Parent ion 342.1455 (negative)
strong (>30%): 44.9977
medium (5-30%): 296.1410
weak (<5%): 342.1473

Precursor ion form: [M+HCOO]-. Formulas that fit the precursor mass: C14H23ClF3N (+0.6 ppm), C17H19N3O2 (-1.4 ppm), C8H21FN7O2P (-1.8 ppm), C10H19N9S (-3.8 ppm); 11 CHNOPSFCl formulas within 5 ppm. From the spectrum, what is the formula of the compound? C17H19N3O2. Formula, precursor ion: C18H20N3O4-. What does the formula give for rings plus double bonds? 10. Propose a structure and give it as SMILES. Cn1cc(C(N)=O)cc1C(=O)NCC1CC1c1ccccc1. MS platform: Orbitrap ID-X. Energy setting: 15% (normalized).
